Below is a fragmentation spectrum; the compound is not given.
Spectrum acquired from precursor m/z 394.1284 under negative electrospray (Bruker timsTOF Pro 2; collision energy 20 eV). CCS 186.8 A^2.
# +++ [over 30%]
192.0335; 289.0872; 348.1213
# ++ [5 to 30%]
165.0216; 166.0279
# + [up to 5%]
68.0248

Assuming [M+HCOO]-, subtracting the adduct gives 394.1284 - 44.9982 = 349.1302 Da for the neutral.
Accurate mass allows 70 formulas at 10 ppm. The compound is C16H20ClN5O2 (-1.0 ppm, 9 rings plus double bonds).
The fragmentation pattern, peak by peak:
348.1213 C16H19ClN5O2-, loss of formic acid from the adduct (CH2O2)
289.0872 C14H14ClN4O-, loss of C3H7NO3
192.0335 C9H7ClN3-, loss of C8H14N2O4
68.0248 C2H2N3-, loss of C15H19ClN2O4
Identification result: 2-(1-{[4-chloro-2-(1H-1,2,4-triazol-1-yl)phenyl]methyl}-3-hydroxypiperidin-3-yl)acetamide (C16H20ClN5O2) with SMILES NC(=O)CC1(O)CCCN(Cc2ccc(Cl)cc2-n2cncn2)C1.
